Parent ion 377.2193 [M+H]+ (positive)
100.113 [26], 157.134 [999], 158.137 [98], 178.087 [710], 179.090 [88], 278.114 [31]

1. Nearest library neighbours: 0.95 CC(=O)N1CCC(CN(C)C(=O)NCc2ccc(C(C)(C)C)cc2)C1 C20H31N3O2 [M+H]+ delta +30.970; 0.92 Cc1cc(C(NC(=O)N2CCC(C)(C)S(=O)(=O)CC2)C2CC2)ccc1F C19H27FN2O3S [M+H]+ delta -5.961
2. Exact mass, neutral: 376.2111
3. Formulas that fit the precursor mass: C19H28N4O4 (+2.6 ppm), C13H30F2N4O6 (-3.5 ppm), C20H29FN4S (+6.2 ppm), C17H28N8S (-9.9 ppm); 44 CHNOPSFCl formulas within 10 ppm
4. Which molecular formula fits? C19H28N4O4
5. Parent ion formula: C19H29N4O4+
6. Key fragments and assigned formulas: 278.114 C13H16N3O4+, 178.087 C10H12NO2+, 157.134 C8H17N2O+
7. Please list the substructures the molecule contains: amide; urea; benzene ring
8. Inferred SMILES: CNC(=O)COc1ccc(CNC(=O)NCC(=O)NC2CCCCC2)cc1
9. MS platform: Bruker timsTOF Pro 2
10. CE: 20 eV
11. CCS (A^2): 186.5
